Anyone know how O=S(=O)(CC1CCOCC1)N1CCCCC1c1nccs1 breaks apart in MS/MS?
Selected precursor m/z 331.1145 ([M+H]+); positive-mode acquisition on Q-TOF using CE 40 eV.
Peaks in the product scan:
tall (over 30%): 163.0428	99.0807	86.0061	81.0701
medium (5 to 30%): 331.1135	246.1161	182.1544	165.0409	152.0531	138.0371	84.0809	79.0545	69.0703
short (up to 5%): 99.0137	98.0062	97.0651
CCS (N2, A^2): 174.3
